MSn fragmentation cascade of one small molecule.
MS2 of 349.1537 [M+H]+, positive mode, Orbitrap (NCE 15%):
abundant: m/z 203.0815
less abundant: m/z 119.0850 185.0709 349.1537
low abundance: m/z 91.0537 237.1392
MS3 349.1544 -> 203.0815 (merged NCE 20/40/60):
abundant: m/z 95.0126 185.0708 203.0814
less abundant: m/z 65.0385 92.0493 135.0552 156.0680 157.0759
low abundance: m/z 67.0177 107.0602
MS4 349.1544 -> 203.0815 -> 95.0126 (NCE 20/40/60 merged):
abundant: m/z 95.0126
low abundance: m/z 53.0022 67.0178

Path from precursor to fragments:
C21H21N2O3+ -(C10H10O)-> C11H11N2O2+ -(C6H8N2)-> C5H3O2+
FORMULA	C21H20N2O3
SMILES	CCC(C(=O)Nc1ccccc1NC(=O)c1ccco1)c1ccccc1
NAME	N-{2-[(2-phenylbutanoyl)amino]phenyl}-2-furamide
